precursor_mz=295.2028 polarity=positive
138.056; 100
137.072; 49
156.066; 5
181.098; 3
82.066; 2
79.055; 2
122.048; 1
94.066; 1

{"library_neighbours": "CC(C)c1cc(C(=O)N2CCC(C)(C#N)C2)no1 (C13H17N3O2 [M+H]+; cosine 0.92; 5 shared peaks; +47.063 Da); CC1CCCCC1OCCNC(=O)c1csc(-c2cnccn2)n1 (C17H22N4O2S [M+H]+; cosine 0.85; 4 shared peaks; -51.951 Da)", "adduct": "[M+H]+", "formula": "C16H26N2O3", "fragments": "181.098 C9H13N2O2+; 138.056 C7H8NO2+; 137.072 C7H9N2O+", "smiles": "CC(C)c1cc(C(=O)N2CCOC(C(C)(C)C)CC2)no1", "instrument": "Bruker timsTOF Pro 2", "collision_energy": "60 eV", "ccs": "174.4"}
